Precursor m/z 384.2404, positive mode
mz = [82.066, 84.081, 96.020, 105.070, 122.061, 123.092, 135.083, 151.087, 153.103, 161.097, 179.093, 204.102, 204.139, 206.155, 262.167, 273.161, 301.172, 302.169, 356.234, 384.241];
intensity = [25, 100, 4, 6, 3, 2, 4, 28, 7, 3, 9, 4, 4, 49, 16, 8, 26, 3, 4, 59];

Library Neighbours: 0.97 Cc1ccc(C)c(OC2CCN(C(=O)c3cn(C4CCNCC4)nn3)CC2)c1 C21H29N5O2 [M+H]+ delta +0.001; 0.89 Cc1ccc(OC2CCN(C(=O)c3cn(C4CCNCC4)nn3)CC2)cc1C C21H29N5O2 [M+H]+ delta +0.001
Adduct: [M+H]+
Neutral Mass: 383.2321
Formula: C21H29N5O2
Diagnostic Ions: 84.081 = tetrahydropyridinium (piperidine type)
Smiles: Cc1cccc(C)c1OC1CCN(C(=O)c2cn(C3CCNCC3)nn2)CC1
Name: 4-(2,6-dimethylphenoxy)-1-[1-(piperidin-4-yl)-1H-1,2,3-triazole-4-carbonyl]piperidine
Instrument: Bruker timsTOF Pro 2
Collision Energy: stepped 20/40/60 eV
Ccs: 201.1
